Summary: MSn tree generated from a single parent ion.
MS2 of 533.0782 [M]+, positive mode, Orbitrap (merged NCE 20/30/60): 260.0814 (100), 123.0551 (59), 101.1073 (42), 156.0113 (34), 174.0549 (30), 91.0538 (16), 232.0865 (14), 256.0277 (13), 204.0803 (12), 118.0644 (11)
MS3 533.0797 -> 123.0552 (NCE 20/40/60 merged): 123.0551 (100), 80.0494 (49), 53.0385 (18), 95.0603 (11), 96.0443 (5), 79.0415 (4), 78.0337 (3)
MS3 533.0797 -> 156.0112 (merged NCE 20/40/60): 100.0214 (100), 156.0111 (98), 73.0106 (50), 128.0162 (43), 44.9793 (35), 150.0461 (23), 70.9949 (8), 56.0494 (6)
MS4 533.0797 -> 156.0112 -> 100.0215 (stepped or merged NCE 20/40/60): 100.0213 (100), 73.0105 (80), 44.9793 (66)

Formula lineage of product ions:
C22H21N4O8S2+ -(C16H14N2O7S2)-> C6H7N2O+
C22H21N4O8S2+ -(C16H15N3O6S)-> C6H6NO2S+ -(C2O2)-> C4H6NS+
Q: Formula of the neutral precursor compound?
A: C22H21N4O8S2+
Q: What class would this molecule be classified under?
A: Organoheterocyclic compounds > Lactams > Beta lactams
Q: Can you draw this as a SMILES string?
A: O=C(N)c1cc[n+](CC2=C(C(=O)O)N3C(=O)C(NC(=O)C(c4ccccc4)S(=O)(=O)O)C3SC2)cc1
Q: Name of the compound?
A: cefsulodin
